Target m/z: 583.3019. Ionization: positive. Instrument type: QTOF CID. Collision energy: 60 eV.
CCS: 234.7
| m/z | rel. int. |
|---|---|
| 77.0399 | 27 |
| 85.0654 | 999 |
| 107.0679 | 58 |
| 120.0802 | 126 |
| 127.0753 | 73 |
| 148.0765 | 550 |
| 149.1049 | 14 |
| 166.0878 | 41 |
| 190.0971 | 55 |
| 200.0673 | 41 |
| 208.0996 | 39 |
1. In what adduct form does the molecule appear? [2M+H]+
2. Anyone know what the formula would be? C16H21NO4
3. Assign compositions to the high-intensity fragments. 166.0878 C9H12NO2+; 148.0765 C9H10NO+; 127.0753 C7H11O2+; 120.0802 C8H10N+; 85.0654 C5H9O+
4. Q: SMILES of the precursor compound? O=C(O)CCc1cccc(NC(=O)CC2CCCCO2)c1
